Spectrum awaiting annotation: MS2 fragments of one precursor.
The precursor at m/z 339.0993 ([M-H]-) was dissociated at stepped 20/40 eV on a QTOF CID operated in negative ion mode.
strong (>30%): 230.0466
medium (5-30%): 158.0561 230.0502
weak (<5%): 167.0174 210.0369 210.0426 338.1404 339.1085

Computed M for [M-H]-: 339.0993 + 1.0073 = 340.1066
Exam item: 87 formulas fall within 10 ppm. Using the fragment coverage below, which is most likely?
C11H16N8O3S -0.1 ppm, 95%
C16H18F2N2O2S +2.6 ppm, 98%
C10H20N4O7S +3.8 ppm, 98%
C12H18F2N2O7 -4.8 ppm, 96%
C9H21N6O4PS -5.0 ppm, 98%
The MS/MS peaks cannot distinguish C16H18F2N2O2S from C10H20N4O7S. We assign C16H18F2N2O2S (+2.6 ppm error, RDBE 8).
Interpretation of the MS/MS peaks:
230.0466 C10H10F2NOS-, loss of C6H7NO
167.0174 C8H7O2S-, loss of C8H10F2N2
Rough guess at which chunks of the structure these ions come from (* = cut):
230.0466 *SCC(=O)NC(C)c1ccc(F)c(F)c1
Final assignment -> N-[1-(3,4-difluorophenyl)ethyl]-2-{[(3,5-dimethyl-1,2-oxazol-4-yl)methyl]sulfanyl}acetamide, C16H18F2N2O2S, Cc1noc(C)c1CSCC(=O)NC(C)c1ccc(F)c(F)c1
